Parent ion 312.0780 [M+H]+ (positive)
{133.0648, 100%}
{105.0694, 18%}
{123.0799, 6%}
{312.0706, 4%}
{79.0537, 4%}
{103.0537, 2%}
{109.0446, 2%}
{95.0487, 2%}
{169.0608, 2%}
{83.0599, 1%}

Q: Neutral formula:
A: C18H14ClNO2
Q: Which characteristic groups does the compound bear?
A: ester, benzene ring, pyridine, aryl chloride
Q: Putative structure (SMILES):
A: Cc1ccc(C(=O)Oc2ccc(Cl)c3cccnc23)cc1C
Q: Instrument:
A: Orbitrap ID-X
Q: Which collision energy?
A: stepped or merged NCE 15/20/60
